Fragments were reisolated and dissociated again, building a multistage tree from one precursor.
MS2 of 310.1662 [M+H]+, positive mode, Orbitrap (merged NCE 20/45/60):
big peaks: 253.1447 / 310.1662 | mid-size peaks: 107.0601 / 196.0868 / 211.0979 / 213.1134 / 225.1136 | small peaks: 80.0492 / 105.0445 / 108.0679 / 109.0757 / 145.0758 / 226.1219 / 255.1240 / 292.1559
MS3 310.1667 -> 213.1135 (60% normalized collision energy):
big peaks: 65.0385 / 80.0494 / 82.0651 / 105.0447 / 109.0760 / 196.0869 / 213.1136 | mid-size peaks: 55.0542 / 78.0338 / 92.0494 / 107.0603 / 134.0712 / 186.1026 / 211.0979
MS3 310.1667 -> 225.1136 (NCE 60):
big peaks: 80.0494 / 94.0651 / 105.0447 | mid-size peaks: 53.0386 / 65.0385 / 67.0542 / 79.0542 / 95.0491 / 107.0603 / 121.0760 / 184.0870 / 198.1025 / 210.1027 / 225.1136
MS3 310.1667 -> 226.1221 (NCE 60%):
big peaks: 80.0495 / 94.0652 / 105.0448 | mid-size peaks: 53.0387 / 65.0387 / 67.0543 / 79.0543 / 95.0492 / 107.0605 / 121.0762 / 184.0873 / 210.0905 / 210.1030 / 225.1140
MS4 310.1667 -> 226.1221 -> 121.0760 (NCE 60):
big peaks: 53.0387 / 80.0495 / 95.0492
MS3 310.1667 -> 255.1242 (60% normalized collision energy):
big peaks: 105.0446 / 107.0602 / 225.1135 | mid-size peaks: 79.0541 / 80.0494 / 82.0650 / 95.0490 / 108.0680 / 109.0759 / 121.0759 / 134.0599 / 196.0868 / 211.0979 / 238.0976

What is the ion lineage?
C17H20N5O+ -(C5H7NO)-> C12H13N4+
C17H20N5O+ -(C4H7NO)-> C13H13N4+
C17H20N5O+ -(C3H5N)-> C14H15N4O+
FORMULA	C17H19N5O
SMILES	CC1=NOC(CNc2nc(-c3cccnc3)nc3c2CCC3)C1
